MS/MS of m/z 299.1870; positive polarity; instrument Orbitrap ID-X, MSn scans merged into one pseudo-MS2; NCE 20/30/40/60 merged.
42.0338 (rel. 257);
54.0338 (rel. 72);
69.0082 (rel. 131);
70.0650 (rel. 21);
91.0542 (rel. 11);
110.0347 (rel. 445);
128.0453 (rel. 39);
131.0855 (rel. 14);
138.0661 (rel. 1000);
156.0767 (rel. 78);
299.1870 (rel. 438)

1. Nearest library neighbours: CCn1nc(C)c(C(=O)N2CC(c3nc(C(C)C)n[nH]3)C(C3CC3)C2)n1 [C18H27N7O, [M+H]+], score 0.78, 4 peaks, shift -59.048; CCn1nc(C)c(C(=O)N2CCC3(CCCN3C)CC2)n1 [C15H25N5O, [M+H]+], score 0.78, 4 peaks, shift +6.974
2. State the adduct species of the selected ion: [M+H]+
3. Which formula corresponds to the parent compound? C17H22N4O
4. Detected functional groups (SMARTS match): amide, benzene ring
5. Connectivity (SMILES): CCn1nc(C)c(C(=O)N2CCCCCc3ccccc32)n1
